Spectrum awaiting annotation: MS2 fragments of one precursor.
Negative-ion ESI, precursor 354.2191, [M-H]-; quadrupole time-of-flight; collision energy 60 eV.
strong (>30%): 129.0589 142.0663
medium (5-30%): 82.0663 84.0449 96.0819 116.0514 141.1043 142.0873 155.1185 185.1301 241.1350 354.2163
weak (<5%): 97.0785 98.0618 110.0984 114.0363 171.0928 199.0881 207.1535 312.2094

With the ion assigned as [M-H]-, the free molecule has mass 354.2191 + 1.0073 = 355.2264.
Candidates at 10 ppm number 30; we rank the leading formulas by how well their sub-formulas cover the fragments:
C21H29N3O2 +1.1 ppm, 100%
C14H26FN9O +5.5 ppm, 99%
C18H33N3O2S -8.4 ppm, 96%
C14H29N9S -0.8 ppm, 95%
Tie-break: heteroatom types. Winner C21H29N3O2 (+1.1 ppm, RDBE 9); runner-up C14H26FN9O needs more element kinds.
Annotated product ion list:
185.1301 C9H17N2O2-, loss of C12H11N
155.1185 C8H15N2O-, loss of C13H13NO
142.0663 C10H8N-, loss of C11H20N2O2
129.0589 C9H7N-, loss of C12H21N2O2
116.0514 C8H6N-, loss of C13H22N2O2
Fragment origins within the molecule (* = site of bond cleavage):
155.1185 *CCC(=O)N1CCN(*)CC1C
142.0663 *CCc1ccc2[nH]ccc2c1
129.0589 *Cc1ccc2[nH]ccc2c1
116.0514 *c1ccc2[nH]ccc2c1
Result: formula C21H29N3O2, SMILES CC1CN(C2CCOCC2)CCN1C(=O)CCc1ccc2[nH]ccc2c1
